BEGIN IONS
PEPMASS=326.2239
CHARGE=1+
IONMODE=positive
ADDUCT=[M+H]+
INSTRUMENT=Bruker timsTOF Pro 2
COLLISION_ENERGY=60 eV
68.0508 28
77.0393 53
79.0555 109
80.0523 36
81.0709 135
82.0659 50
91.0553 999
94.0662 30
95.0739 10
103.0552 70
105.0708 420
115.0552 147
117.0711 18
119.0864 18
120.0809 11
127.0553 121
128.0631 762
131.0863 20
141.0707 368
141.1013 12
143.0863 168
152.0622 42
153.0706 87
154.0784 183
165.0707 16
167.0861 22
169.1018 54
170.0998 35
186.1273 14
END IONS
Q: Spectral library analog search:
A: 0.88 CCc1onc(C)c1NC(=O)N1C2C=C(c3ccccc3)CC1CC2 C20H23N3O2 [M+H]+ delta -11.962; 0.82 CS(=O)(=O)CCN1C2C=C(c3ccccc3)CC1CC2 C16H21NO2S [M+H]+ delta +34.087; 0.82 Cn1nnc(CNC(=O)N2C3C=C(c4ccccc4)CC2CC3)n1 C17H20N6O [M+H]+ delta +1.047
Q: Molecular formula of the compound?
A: C20H27N3O
Q: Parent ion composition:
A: C20H28N3O+
Q: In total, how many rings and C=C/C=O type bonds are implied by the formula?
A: 9
Q: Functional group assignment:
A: primary amine; urea; benzene ring; pyrrolidine
Q: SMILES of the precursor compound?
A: c1cccc(C2=CC3CCC(C2)N3C(=O)NC2CCC(CN)C2)c1
